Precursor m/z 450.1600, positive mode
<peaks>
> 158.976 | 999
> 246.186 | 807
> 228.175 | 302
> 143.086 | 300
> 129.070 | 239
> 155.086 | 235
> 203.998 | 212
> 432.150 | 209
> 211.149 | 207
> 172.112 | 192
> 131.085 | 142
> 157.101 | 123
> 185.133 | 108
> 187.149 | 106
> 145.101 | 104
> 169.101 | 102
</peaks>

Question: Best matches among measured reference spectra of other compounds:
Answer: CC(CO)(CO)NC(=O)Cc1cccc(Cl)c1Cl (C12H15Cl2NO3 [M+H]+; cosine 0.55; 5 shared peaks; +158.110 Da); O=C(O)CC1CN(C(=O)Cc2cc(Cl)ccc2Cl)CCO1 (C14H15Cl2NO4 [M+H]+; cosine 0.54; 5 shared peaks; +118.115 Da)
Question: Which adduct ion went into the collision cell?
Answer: [M+H]+
Question: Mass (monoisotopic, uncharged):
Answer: 449.1524
Question: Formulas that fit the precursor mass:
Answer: C24H29Cl2NO3 (+0.6 ppm), C18H32ClF3NO2PS (-1.1 ppm), C21H30Cl2FNO4 (-1.9 ppm), C17H26Cl2FN7O2 (+4.0 ppm); 111 CHNOPSFCl formulas within 5 ppm
Question: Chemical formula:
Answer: C24H29Cl2NO3
Question: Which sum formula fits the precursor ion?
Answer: C24H30Cl2NO3+
Question: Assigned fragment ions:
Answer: 246.186 C16H24NO+, 228.175 C16H22N+, 158.976 C7H5Cl2+
Question: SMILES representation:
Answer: C1(CO)Cc2c(CCC(C)(C)O)cccc2C(C)N1C(=O)Cc1c(Cl)cccc1Cl
Question: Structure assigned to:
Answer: Mevidalen
Question: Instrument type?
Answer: Orbitrap ID-X
Question: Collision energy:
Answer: merged NCE 20/30/60
